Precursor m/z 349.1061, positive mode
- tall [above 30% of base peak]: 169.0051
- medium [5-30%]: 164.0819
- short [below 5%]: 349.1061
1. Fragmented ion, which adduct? [M+H]+
2. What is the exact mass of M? 348.0989
3. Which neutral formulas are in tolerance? C16H17ClN4O3 (-0.3 ppm), C13H20N2O7S (-0.9 ppm), C16H25ClO2S2 (+1.1 ppm); 54 CHNOPSFCl formulas within 5 ppm
4. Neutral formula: C16H17ClN4O3
5. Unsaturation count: 10
6. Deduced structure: N(C(=O)c1ccc(Cl)c(OC)c1)C1CCN(c2cc(=O)[nH]cn2)C1
7. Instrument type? Orbitrap ID-X
8. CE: NCE 30
